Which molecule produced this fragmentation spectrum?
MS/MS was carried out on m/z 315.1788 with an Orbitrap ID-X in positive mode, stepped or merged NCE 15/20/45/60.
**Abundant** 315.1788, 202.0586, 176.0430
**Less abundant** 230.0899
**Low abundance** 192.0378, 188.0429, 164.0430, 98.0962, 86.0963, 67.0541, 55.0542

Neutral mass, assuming [M+H]+: 315.1788 - 1.0073 = 314.1715 Da.
At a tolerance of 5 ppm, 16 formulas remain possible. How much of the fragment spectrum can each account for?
C13H18N10 -0.2 ppm, 99%
C9H23FN6O5 +0.4 ppm, 96%
C15H21F3N4 -1.0 ppm, 99%
C10H27N4O5P -1.2 ppm, 96%
C10H27FN6S2 -2.4 ppm, 96%
Coverage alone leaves C15H21F3N4 and C13H18N10 tied. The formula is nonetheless C15H21F3N4 (-1.0 ppm, RDBE 6).
Top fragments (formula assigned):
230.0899 C10H11F3N3+, loss of piperidine (C5H11N)
202.0586 C8H7F3N3+, loss of C7H15N
176.0430 C6H5F3N3+, loss of C9H17N
67.0541 C5H7+, loss of C10H15F3N4
55.0542 C4H7+, loss of C11H15F3N4
Taken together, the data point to FC(F)(F)c1ccnc(N2CCC(N3CCCCC3)CC2)n1 (C15H21F3N4).
